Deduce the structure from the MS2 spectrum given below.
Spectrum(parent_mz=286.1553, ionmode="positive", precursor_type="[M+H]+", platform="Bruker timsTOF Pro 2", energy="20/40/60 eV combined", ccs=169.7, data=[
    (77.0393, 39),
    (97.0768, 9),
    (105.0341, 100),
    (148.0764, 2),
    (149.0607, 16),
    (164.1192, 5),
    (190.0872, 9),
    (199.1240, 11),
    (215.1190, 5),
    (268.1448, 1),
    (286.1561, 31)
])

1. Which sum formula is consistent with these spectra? C16H19N3O2
2. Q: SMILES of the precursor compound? CCn1cc(C2CN(C(=O)c3ccccc3)CCO2)cn1
